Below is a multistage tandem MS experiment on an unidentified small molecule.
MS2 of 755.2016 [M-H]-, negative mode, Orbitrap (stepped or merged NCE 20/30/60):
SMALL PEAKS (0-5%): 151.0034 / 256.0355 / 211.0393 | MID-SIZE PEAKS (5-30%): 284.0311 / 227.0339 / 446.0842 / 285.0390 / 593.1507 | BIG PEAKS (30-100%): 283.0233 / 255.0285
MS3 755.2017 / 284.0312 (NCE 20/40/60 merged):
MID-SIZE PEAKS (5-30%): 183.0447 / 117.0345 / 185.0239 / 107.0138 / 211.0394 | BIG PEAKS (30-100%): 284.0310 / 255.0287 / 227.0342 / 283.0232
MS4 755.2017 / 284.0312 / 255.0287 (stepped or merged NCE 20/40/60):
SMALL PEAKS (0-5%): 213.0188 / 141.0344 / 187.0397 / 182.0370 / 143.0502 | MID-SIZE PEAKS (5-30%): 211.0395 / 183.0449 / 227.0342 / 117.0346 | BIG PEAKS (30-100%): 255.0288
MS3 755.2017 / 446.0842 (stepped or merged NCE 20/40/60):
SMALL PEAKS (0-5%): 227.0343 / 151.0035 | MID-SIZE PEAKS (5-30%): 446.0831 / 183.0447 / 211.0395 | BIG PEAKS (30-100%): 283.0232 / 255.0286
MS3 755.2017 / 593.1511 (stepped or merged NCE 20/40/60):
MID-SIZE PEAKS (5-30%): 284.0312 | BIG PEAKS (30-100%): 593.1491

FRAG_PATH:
C33H39O20-, minus C18H31O14 gives C15H8O6-, minus CHO gives C14H7O5-
C33H39O20-, minus C12H21O9 gives C21H18O11-
C33H39O20-, minus C6H10O5 gives C27H29O15-
Formula: C33H40O20
Class: Phenylpropanoids and polyketides > Flavonoids > Flavonoid glycosides
Name: Kaempferol 3-O-neohesperidoside 7-O-glucoside
Smiles: CC1OC(OC2C(Oc3c(-c4ccc(O)cc4)oc4cc(OC5OC(CO)C(O)C(O)C5O)cc(O)c4c3=O)OC(CO)C(O)C2O)C(O)C(O)C1O
